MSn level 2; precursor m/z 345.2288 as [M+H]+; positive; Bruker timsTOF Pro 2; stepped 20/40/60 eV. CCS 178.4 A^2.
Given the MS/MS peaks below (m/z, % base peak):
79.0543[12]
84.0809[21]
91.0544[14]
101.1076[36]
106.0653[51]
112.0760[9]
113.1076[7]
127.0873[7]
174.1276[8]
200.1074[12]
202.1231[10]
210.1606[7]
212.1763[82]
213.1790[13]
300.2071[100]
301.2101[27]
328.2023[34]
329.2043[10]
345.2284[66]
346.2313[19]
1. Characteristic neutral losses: H3N (ammonia) to 328.2023; CH3NO (formamide (or NH3 + CO)) to 300.2071
2. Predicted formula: C19H28N4O2
3. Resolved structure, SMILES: CN1CCN(C(=O)C2CCCN(C(=O)C(N)c3ccccc3)C2)CC1
